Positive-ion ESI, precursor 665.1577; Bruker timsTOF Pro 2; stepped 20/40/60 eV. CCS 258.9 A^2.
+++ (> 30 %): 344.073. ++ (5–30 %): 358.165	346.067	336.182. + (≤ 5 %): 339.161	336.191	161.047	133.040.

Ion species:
[2M+Na]+
Which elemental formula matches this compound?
C16H16FNO3S
